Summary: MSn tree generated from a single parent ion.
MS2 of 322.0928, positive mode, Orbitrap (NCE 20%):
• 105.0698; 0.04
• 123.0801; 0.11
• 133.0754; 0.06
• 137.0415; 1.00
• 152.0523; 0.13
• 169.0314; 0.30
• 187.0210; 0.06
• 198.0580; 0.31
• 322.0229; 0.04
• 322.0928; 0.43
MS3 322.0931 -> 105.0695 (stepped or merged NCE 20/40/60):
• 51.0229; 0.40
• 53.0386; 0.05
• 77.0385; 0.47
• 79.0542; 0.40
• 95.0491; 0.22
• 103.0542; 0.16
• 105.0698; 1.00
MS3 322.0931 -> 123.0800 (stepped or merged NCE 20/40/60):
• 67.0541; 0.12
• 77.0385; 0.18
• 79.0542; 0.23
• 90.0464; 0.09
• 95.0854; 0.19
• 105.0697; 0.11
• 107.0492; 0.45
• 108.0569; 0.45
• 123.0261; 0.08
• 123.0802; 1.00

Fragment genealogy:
C16H20NO2S2+ -(C8H11NO2S2)-> C8H9+
Adduct: [M+H]+
Formula: C16H19NO2S2
Smiles: c1(C)ccc(C)c(S(=O)(=O)N2CCC(c3cccs3)C2)c1
